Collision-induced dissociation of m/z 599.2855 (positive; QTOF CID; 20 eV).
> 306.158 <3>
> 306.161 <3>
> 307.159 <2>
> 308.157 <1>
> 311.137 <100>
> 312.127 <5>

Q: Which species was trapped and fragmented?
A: [2M+Na]+
Q: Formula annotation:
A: C16H20N2O3
Q: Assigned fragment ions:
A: 311.137 C16H20N2NaO3+
Q: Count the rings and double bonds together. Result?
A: 8
